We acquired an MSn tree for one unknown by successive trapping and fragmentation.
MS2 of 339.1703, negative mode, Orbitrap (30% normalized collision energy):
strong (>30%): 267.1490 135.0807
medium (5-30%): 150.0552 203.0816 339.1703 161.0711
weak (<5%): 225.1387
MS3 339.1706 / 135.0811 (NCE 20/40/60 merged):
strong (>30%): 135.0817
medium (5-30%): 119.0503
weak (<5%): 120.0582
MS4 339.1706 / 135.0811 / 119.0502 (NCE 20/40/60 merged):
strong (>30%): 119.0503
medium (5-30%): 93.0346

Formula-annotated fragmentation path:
C20H23N2O3-, minus C11H12N2O2 gives C9H11O-, minus CH4 gives C8H7O-
Q: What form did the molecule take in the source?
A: [M-H]-
Q: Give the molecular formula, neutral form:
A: C20H24N2O3
Q: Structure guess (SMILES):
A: C(C)(=O)Nc1cccc(NC(=O)C(C)Oc2ccc(C(C)C)cc2)c1
